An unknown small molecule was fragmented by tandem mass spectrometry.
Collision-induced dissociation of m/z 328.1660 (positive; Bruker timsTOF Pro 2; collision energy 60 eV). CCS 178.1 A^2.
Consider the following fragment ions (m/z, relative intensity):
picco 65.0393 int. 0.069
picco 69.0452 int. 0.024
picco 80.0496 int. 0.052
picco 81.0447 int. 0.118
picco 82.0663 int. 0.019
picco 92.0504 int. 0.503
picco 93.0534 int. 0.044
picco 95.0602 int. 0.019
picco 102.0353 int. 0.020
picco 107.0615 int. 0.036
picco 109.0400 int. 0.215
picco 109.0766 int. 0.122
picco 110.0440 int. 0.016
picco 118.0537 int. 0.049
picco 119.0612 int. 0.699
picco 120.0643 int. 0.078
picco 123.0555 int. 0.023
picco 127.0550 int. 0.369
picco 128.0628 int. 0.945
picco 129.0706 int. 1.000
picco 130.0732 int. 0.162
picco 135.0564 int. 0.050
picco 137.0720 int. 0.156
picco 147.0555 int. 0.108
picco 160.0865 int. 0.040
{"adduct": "[M+H]+", "formula": "C18H21N3O3", "smiles": "C1(O)(CNC(=O)c2c[nH]nc2C2CCOC2)Cc2ccccc2C1"}
